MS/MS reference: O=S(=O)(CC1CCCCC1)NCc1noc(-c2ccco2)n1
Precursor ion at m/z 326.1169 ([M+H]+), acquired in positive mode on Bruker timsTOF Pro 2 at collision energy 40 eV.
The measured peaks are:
intense: 97.1020 [C7H13+]	95.0864 [C7H11+]	95.0137 | moderate: 137.0350 [C6H5N2O2+]	166.0630	212.0142 [C7H6N3O3S+]	94.0291	126.1287
